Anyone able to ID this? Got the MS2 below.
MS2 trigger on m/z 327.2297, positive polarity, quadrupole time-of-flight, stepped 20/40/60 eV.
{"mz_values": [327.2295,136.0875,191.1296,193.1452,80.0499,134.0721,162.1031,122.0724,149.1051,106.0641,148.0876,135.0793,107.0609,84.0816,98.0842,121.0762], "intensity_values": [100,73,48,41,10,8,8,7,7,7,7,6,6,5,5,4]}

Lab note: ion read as [M+H]+, so M = 327.2297 - 1.0073 = 326.2224 Da.
Candidate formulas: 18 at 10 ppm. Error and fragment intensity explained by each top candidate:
C18H26N6 +1.6 ppm, 94%
C15H27FN6O -1.9 ppm, 94%
C17H30N2O4 +5.7 ppm, 95%
C15H30N6S -8.7 ppm, 94%
Parsimony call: C18H26N6 (+1.6 ppm, RDBE 9) beats C17H30N2O4, which covers the fragments equally but needs more heteroatom kinds.
With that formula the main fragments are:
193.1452 C10H17N4+, loss of C8H10N2
191.1296 C10H15N4+, loss of C8H12N2
162.1031 C9H12N3+, loss of C9H15N3
136.0875 C7H10N3+, loss of C11H17N3
134.0721 C7H8N3+, loss of C11H19N3
122.0724 C6H8N3+, loss of C12H19N3
80.0499 C5H6N+, loss of C13H21N5
With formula C18H26N6, the structure that explains the spectrum is CC(c1ccncc1)N(C)Cc1cnc(N2CCN(C)CC2)nc1.
